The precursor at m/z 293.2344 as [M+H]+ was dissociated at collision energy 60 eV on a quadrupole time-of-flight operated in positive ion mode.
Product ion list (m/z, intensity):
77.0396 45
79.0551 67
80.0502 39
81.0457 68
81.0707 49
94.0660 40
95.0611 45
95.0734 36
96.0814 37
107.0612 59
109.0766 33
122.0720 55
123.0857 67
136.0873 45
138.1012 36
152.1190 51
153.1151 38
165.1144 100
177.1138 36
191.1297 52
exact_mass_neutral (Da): 292.2263. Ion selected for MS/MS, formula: C16H29N4O+. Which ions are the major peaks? 165.1144 C8H13N4+, 107.0612 C6H7N2+, 79.0551 C6H7+. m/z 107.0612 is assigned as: C6H7N2+. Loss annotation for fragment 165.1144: C8H16O. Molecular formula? C16H28N4O. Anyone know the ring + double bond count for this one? 5. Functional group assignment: alcohol; piperidine. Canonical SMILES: CCc1nnc(N2CCCC(CO)(C(C)C)C2)nc1CC.
